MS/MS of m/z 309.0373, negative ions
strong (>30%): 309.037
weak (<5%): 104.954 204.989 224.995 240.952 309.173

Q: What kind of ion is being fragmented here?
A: [M-H]-
Q: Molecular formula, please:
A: C13H14N2O3S2
Q: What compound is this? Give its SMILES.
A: Cc1nc(C)c(S(=O)(=O)Nc2ccc3c(c2)COC3)s1
Q: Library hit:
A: N-(1,3-dihydro-2-benzofuran-5-yl)-2,4-dimethyl-1,3-thiazole-5-sulfonamide
Q: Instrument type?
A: Orbitrap ID-X
Q: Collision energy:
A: NCE 20%
